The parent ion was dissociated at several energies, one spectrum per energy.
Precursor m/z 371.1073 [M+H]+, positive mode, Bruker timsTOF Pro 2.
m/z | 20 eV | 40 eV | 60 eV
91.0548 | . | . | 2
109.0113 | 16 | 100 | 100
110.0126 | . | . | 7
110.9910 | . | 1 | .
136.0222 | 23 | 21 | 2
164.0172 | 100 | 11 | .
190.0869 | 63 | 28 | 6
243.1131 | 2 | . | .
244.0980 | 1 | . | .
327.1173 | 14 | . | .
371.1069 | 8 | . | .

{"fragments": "327.1173 C18H19N2O2S+; 190.0869 C11H12NO2+; 164.0172 C8H6NOS+; 136.0222 C7H6NS+", "formula": "C19H18N2O4S", "name": "[2-(thiophen-2-yl)-1,3-oxazol-4-yl]methyl 4-(morpholin-4-yl)benzoate", "smiles": "c1cc(C(=O)OCc2coc(-c3cccs3)n2)ccc1N1CCOCC1"}
